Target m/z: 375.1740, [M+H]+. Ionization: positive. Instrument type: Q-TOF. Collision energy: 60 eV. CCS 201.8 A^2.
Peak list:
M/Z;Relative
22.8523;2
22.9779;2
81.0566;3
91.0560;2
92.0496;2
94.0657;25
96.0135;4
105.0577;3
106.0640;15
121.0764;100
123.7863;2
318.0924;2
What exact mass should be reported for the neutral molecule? 374.1664
Formula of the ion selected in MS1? C20H27N2O3S+
Assigned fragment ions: 121.0764 C7H9N2+, 106.0640 C7H8N+, 105.0577 C7H7N+
Fragment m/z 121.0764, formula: C7H9N2+
Proposed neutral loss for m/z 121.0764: C13H18O3S
What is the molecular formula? C20H26N2O3S
Unsaturation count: 9
Detected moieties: amide; aniline nitrogen; sulfonamide; benzene ring
Any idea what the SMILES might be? CCCC(=O)Nc1cccc(NS(=O)(=O)c2ccc(CCC)cc2)c1C
